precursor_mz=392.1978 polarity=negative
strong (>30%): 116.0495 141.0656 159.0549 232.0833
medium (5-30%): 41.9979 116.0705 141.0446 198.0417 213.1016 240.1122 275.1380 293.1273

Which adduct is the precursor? [M-H]-
Exact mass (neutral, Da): 393.2052
Formula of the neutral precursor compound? C23H27N3O3
Formula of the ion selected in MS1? C23H26N3O3-
Which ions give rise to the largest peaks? 275.1380 C15H19N2O3-, 240.1122 C14H14N3O-, 232.0833 C12H12N2O3-, 198.0417 C11H6N2O2-, 159.0549 C9H7N2O-, 141.0656 C6H9N2O2-, 116.0495 C8H6N-, 41.9979 CNO-
Class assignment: Organic acids and derivatives > Carboxylic acids and derivatives
Please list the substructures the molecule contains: amide, methoxy, benzene ring, indole
Resolved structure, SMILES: COc1ccc(CCNC(=O)C(NC(=O)c2cc3ccccc3[nH]2)C(C)C)cc1
Identify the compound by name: EiM08-08651
MS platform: Orbitrap ID-X
Which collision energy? NCE 45%
